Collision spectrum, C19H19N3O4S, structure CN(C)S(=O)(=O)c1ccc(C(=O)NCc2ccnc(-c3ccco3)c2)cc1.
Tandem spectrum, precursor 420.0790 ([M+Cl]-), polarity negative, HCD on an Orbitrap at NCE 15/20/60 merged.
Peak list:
[420.0786,38%] / [384.1026,100%] / [94.9804,84%] / [44.9978,88%]
